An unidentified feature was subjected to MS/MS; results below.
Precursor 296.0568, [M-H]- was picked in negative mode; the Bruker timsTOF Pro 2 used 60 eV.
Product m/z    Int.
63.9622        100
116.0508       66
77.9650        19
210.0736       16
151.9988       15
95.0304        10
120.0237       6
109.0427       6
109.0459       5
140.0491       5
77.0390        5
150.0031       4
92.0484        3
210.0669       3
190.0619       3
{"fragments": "95.0304 C6H4F-; 77.9650 NO2S-; 63.9622 O2S-", "formula": "C14H13F2NO2S", "rdbe": "8", "groups": "sulfonamide, benzene ring, aryl fluoride", "smiles": "O=S(=O)(Cc1ccccc1F)NCc1ccc(F)cc1"}
